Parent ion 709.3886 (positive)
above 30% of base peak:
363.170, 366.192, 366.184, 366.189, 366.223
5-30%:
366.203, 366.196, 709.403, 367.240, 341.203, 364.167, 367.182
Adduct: [2M+Na]+
Neutral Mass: 343.2008
Formula: C18H25N5O2
Instrument: Bruker timsTOF Pro 2
Collision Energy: 20 eV
Ccs: 256.4
